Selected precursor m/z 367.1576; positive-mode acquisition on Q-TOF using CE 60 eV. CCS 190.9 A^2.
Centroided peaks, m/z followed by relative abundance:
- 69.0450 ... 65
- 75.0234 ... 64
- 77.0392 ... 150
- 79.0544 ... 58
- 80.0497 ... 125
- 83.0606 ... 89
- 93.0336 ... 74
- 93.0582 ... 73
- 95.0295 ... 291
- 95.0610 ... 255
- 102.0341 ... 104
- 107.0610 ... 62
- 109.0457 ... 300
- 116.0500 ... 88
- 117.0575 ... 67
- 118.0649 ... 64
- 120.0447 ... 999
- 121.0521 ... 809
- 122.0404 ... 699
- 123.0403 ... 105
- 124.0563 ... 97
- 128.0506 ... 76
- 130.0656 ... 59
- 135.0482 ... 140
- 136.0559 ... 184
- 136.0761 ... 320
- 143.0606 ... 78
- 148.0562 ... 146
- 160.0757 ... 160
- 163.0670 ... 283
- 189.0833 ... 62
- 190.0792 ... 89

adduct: [M+H]+
formula: C20H19FN4O2
groups: lactam; methoxy; aniline nitrogen; benzene ring; pyrazole; aryl fluoride
smiles: COc1ccccc1N1CCC(Nc2cnn(-c3ccccc3F)c2)C1=O
